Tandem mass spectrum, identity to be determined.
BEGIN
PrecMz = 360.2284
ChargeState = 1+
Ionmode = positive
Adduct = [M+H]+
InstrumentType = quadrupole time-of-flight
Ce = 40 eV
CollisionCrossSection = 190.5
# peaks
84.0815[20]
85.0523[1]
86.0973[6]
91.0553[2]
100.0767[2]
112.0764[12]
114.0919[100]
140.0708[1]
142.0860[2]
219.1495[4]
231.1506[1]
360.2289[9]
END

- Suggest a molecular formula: C20H29N3O3
- Any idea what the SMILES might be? CCN1CCOC(C(=O)N2CCC(C(=O)NCc3ccccc3)CC2)C1
